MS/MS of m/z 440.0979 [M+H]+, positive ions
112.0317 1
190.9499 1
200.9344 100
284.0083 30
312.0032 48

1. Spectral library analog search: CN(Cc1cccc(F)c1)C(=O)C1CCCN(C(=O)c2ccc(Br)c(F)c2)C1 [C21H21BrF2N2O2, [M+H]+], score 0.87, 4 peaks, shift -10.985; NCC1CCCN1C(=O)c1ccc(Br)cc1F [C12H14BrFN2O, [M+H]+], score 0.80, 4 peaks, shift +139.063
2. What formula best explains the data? C19H23BrFN3O3
3. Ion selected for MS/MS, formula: C19H24BrFN3O3+
4. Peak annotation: 312.0032 C13H12BrFNO2+, 284.0083 C12H12BrFNO+, 200.9344 C7H3BrFO+
5. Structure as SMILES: CC1CCNC(=O)C1NC(=O)C1CCCCN1C(=O)c1ccc(Br)c(F)c1
6. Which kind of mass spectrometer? Orbitrap ID-X
7. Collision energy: NCE 15/20/60 merged
